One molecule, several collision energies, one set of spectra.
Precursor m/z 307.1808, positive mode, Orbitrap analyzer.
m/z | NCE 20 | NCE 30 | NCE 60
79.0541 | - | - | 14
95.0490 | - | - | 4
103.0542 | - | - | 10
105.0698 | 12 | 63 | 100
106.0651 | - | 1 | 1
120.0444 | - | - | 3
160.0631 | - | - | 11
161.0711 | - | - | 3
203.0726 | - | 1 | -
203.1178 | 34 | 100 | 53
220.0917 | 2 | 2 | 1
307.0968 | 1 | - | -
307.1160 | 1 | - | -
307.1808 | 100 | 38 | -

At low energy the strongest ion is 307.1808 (C20H23N2O+), but at high energy 105.0698 (C8H9+) outgrows it.
Adduct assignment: [M+H]+. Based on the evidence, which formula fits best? C20H22N2O. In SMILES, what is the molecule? CCCCc1nc2ccccc2c(=O)n1CCc1ccccc1.
